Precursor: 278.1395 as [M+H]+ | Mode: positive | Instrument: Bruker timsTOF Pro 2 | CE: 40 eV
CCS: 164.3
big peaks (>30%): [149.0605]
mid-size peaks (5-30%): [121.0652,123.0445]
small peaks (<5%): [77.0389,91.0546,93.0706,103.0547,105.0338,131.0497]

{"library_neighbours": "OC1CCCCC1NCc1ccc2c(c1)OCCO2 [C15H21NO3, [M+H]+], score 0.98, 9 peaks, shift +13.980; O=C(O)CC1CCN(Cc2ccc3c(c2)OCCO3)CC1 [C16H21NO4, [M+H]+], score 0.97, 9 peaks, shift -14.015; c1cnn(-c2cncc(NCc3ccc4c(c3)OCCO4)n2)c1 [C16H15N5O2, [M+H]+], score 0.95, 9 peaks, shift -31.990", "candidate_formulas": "C8H19N7O2S (+0.5 ppm), C15H19NO4 (+2.9 ppm), C10H20ClN5O2 (+6.0 ppm), C10H19F4NO3 (+7.6 ppm), C8H16FN7O3 (+8.5 ppm); 16 CHNOPSFCl formulas within 10 ppm", "formula": "C15H19NO4", "groups": "carboxylic acid, tertiary amine, benzene ring", "smiles": "CN(Cc1ccc2c(c1)OCCO2)CC1(C(=O)O)CC1"}
